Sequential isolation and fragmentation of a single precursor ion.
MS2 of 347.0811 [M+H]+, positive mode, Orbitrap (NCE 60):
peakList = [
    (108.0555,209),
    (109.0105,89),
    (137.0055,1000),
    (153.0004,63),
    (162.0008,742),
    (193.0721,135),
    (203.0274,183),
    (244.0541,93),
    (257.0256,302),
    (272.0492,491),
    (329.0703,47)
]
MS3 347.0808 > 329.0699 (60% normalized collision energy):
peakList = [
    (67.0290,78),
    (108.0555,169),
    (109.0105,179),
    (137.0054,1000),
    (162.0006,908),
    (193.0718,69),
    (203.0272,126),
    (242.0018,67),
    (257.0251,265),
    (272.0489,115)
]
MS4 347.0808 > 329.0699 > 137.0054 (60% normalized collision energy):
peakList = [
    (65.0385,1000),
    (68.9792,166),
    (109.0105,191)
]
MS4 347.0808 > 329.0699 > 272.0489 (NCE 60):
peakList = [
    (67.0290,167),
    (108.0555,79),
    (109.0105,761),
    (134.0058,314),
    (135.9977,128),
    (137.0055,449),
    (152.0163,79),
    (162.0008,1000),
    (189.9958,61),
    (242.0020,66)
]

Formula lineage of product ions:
C15H15N4O4S+ -(H2O)-> C15H13N4O3S+ -(C8H8N4O2)-> C7H5OS+
C15H15N4O4S+ -(H2O)-> C15H13N4O3S+ -(C2H3NO)-> C13H10N3O2S+
FORMULA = C15H14N4O4S
SMILES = Cn1c(=O)c2nc(Sc3ccccc3C(=O)O)n(C)c2n(C)c1=O
NAME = 2-[(1,3,9-trimethyl-2,6-dioxo-2,3,6,9-tetrahydro-1H-purin-8-yl)sulfanyl]benzoic acid
